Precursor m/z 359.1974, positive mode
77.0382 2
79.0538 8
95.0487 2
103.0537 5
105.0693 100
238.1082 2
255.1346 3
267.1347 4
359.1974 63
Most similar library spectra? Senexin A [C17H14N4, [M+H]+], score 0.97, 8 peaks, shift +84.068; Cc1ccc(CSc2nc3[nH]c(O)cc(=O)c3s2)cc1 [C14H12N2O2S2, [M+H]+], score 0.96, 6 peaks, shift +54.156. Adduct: [M+H]+. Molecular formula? C21H22N6. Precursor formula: C21H23N6+. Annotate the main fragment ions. 105.0693 C8H9+, 103.0537 C8H7+, 79.0538 C6H7+. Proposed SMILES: Cc1ccc(CNc2nc(Nc3ccc(C)cc3)c3cnn(C)c3n2)cc1. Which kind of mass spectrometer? Orbitrap ID-X. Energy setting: stepped or merged NCE 20/30/60.
